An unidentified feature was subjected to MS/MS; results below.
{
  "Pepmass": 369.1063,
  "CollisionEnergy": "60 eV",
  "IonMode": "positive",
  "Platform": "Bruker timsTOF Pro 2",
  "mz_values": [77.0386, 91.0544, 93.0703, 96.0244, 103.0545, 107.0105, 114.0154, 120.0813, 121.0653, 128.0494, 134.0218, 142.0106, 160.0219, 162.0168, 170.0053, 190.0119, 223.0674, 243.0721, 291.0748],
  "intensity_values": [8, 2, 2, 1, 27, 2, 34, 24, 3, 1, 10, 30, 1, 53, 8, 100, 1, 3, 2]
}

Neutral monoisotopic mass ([M+H]+): 369.1063 - 1.0073 = 368.0990 Da
Elemental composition C17H15F3N2O4 (+1.7 ppm, RDBE 10), picked from 139 formulas within 10 ppm.
Sub-formulas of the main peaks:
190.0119 C7H3F3NO2+, loss of C10H13NO2
162.0168 C6H3F3NO+, loss of C11H13NO3
134.0218 C5H3F3N+, loss of C12H13NO4
120.0813 C8H10N+, loss of C9H6F3NO4; phenylalanine immonium
114.0154 C5H2F2N+, loss of C12H14FNO4
103.0545 C8H7+, loss of C9H9F3N2O4
77.0386 C6H5+, loss of C11H11F3N2O4; phenyl
Pieces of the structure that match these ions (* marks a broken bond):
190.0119 *C(=O)c1ccc(C(F)(F)F)[nH]c1=O
162.0168 *c1ccc(C(F)(F)F)[nH]c1=O
120.0813 *NC(*)Cc1ccccc1
103.0545 *C(*)Cc1ccccc1
Candidate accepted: COC(=O)C(Cc1ccccc1)NC(=O)c1ccc(C(F)(F)F)[nH]c1=O, C17H15F3N2O4.
